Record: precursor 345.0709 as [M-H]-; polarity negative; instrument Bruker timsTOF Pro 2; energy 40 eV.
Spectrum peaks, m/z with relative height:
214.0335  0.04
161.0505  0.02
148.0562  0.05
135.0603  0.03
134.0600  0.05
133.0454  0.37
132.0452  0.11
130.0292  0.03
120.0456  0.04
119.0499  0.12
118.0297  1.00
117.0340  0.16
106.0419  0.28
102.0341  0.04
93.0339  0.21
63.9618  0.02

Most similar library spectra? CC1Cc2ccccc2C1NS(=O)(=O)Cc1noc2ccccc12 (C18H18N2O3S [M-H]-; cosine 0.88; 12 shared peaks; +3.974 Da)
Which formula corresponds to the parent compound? C17H15FN2O3S
Fragment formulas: 133.0454 C9H6F-, 118.0297 C7H4NO-, 117.0340 C8H5O-
Molecular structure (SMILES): O=S(=O)(Cc1noc2ccccc12)NC1CCc2ccc(F)cc21
